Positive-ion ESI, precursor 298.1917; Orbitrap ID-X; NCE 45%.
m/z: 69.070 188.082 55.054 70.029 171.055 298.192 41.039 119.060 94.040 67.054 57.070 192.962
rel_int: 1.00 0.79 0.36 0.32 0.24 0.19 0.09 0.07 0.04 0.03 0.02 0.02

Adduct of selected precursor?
[M+NH4]+
What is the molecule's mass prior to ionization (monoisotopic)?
280.1576
Give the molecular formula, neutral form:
C18H20N2O
How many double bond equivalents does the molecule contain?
10
Substructures:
amide; primary amine; benzene ring
Which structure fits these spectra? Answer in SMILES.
NC(C(=O)N1CCCc2ccccc2C1)c1ccccc1
